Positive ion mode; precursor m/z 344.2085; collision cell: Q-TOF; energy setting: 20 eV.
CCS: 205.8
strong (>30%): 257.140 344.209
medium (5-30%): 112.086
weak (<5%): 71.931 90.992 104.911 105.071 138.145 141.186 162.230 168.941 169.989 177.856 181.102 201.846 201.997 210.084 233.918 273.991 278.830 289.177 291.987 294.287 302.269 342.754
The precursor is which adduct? [M+H]+. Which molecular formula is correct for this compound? C18H25N5O2. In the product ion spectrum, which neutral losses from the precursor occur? C4H9NO (morpholine) to 257.140. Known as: 3-(1-ethyl-1H-pyrazol-4-yl)-1-({4-[(morpholin-4-yl)methyl]phenyl}methyl)urea. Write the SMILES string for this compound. C1CN(Cc2ccc(CNC(=O)Nc3cnn(CC)c3)cc2)CCO1.
